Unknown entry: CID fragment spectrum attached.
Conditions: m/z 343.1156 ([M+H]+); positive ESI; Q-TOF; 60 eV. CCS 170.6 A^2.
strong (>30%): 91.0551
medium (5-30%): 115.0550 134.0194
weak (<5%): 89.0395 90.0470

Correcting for [M+H]+, the parent compound comes out at 343.1156 - 1.0073 = 342.1083 Da.
Of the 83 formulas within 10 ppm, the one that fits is C15H22N2O3S2 (+3.3 ppm, RDBE 6).
Fragment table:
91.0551 C7H7+, loss of C8H16N2O3S2; benzyl/tropylium
90.0470 C7H6+, loss of C8H17N2O3S2
Matched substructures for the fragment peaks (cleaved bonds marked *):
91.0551 *Cc1cccc(*)c1
90.0470 *Cc1cccc(*)c1
We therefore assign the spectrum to CC(SCc1cccc(S(=O)(=O)N(C)C)c1)C(=O)NC1CC1, a compound of formula C15H22N2O3S2.
